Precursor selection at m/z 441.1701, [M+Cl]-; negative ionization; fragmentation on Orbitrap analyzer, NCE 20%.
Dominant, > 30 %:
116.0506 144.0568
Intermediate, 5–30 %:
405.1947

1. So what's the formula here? C23H26N4O3
2. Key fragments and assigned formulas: 405.1947 C23H25N4O3-; 144.0568 C8H6N3-; 116.0506 C8H6N-
3. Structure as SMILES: CCOC(=O)C1=C(C)NC2=C(C(=O)CC(C)(C)C2)C1c1cn(-c2ccccc2)nn1
